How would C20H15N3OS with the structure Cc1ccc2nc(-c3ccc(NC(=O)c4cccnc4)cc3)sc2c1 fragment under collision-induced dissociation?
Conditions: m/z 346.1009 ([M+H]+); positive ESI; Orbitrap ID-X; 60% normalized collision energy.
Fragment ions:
strong (>30%): 242.063 240.071 123.026 106.029 78.034
medium (5-30%): 346.100 267.059 214.069 213.061 96.044 80.049 44.979
